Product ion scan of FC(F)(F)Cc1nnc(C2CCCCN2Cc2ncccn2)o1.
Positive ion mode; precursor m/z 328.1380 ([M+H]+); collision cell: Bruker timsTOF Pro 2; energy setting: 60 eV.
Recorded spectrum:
(176.118, 100) C10H14N3+;(148.087, 83) C8H10N3+;(83.073, 73) C5H9N+;(96.081, 55) C6H10N+;(82.065, 41) C5H8N+;(68.050, 39) C4H6N+;(93.045, 21) C5H5N2+;(131.060, 18) C8H7N2+
Ion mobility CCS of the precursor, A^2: 169.6
